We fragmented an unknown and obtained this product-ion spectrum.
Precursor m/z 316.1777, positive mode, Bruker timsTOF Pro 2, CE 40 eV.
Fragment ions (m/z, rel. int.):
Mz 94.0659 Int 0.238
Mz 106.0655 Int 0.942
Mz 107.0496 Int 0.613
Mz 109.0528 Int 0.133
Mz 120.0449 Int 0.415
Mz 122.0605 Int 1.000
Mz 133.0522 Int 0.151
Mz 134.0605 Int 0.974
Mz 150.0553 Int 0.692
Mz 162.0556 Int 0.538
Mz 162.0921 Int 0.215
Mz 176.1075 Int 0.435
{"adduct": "[M+H]+", "fragments": "134.0605 C8H8NO+; 122.0605 C7H8NO+; 106.0655 C7H8N+", "formula": "C16H21N5O2", "rdbe": "9", "smiles": "CCC1CN(C(=O)Cn2nnnc2C(C)C)c2ccccc2O1"}
